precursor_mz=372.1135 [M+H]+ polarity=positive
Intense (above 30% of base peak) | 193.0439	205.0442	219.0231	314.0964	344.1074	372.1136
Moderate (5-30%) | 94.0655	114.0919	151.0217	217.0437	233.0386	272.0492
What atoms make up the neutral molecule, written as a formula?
C17H17N5O3S
Which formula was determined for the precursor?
C17H18N5O3S+
Product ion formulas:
219.0231 C10H7N2O2S+, 205.0442 C10H9N2OS+, 193.0439 C9H9N2OS+
Top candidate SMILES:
CC1(Cn2cc(C(=O)Nc3nc(-c4cccc(O)c4)cs3)nn2)COC1
Instrument:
Bruker timsTOF Pro 2
CE:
stepped 20/40/60 eV
CCS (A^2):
196.3
